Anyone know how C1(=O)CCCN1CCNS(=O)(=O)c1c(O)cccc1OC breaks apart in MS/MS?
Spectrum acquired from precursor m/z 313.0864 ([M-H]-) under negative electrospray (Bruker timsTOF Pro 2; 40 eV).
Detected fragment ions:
84.0453; 0.202
92.0269; 0.245
93.0346; 0.173
108.0216; 0.694
109.0294; 0.331
121.0298; 0.685
123.0458; 0.378
124.0168; 1.000
154.9807; 0.652
171.9833; 0.254
172.9911; 0.451
313.0882; 0.165
